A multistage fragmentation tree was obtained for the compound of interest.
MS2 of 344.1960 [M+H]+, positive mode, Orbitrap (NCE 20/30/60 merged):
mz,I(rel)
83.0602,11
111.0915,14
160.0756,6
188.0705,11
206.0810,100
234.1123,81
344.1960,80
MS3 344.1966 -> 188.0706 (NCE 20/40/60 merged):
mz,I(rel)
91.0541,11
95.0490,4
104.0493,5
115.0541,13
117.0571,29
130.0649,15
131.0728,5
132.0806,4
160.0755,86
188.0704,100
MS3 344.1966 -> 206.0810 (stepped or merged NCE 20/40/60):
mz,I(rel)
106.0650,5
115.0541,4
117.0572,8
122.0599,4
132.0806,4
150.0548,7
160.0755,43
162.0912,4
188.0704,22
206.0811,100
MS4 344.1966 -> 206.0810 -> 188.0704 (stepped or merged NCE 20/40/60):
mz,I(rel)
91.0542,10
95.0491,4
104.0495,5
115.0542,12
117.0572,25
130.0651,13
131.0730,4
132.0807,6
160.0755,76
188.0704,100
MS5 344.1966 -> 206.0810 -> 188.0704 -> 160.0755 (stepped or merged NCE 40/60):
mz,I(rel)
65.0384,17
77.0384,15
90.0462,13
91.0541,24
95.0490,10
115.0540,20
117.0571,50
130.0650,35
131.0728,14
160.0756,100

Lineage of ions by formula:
C19H26N3O3+ -(C8H16N2O)-> C11H10NO2+
C19H26N3O3+ -(C8H14N2)-> C11H12NO3+ -(H2O)-> C11H10NO2+ -(CO)-> C10H10NO+
- Determine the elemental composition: C19H25N3O3
- Inferred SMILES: CCOC(=O)C1=C(C)NC2=C(C(=O)CCC2)C1c1cnn(CC)c1C
